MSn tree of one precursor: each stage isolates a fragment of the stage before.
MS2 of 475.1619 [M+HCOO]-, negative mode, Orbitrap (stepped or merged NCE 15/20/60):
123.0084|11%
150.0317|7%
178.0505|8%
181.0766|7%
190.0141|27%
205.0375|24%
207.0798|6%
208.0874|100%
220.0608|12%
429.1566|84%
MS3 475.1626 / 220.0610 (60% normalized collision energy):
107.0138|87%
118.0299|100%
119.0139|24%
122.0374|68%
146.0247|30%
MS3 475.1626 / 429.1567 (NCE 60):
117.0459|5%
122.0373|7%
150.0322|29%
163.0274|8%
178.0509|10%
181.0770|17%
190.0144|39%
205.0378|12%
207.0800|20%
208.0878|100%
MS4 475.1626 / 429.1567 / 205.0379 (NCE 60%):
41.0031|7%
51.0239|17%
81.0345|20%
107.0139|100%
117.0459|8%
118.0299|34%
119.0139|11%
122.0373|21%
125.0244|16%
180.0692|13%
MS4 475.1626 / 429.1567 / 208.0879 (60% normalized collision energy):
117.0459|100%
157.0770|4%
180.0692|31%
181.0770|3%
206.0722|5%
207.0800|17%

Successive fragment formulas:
C25H23N4O6-, minus C14H13N3O2 gives C11H10NO4-
C25H23N4O6-, minus CH2O2 gives C24H21N4O4-, minus C14H14N3 gives C10H7NO4-
C25H23N4O6-, minus CH2O2 gives C24H21N4O4-, minus C11H11NO4 gives C13H10N3-
Question: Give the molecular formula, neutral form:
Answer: C24H22N4O4
Question: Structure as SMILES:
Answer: COc1ccc(C(=O)NCC(=O)Nc2ccc(-n3cnc4ccccc43)cc2)cc1OC
